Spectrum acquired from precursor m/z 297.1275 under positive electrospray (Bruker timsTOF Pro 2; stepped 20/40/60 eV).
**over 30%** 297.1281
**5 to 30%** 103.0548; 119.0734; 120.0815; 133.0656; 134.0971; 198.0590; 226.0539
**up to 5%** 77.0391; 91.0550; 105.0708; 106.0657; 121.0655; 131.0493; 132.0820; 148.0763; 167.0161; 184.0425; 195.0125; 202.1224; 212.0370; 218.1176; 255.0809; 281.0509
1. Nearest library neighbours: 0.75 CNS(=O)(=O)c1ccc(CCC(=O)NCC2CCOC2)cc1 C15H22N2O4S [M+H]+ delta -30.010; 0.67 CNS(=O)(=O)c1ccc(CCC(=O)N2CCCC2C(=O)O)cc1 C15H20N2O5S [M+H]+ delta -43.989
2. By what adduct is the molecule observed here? [M+H-H2O]+
3. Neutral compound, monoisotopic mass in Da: 314.1300
4. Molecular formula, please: C14H22N2O4S
5. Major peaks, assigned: 198.0590 C9H12NO2S+; 134.0971 C9H12N+; 133.0656 C9H9O+; 120.0815 C8H10N+; 103.0548 C8H7+
6. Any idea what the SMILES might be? CNS(=O)(=O)c1ccc(CCC(=O)NCC(C)CO)cc1
